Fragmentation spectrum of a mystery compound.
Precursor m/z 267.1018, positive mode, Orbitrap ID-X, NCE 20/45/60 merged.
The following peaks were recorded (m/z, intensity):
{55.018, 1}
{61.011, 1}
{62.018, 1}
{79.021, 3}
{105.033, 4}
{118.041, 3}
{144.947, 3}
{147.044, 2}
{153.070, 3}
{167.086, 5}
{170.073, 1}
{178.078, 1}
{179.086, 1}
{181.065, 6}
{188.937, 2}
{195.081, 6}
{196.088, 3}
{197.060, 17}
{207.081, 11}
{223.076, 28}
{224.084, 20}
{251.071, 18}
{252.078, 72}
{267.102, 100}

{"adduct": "[M]+", "formula": "C17H15O3+", "name": "Dracorhodin", "smiles": "COc1c(C)c(O)cc2[o+]c(-c3ccccc3)ccc12"}
